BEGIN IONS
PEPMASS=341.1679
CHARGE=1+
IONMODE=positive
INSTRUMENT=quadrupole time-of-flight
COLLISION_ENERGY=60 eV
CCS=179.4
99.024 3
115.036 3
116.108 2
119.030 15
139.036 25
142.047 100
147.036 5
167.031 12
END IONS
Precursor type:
[M+H]+
Q: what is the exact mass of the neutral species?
340.1598
Write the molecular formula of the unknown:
C17H22F2N2O3
Q: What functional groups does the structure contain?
amide; benzene ring; morpholine; aryl fluoride
Identify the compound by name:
N-[1-(2,6-difluorophenyl)-3-(2-ethylmorpholin-4-yl)-3-oxopropyl]acetamide
In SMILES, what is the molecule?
CCC1CN(C(=O)CC(NC(C)=O)c2c(F)cccc2F)CCO1
